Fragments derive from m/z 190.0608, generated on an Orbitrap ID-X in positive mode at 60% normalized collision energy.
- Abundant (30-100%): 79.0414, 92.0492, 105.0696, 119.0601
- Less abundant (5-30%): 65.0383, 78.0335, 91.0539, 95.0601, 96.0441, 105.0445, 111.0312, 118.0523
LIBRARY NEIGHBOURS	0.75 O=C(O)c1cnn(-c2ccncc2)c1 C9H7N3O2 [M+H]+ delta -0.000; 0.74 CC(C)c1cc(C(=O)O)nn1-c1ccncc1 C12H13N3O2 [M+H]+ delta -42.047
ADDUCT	[M+H]+
NEUTRAL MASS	189.0538
FORMULA	C9H7N3O2
PRECURSOR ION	C9H8N3O2+
GROUPS	carboxylic acid, pyridine, pyrazole
SMILES	O=C(O)c1ccn(-c2ccncc2)n1
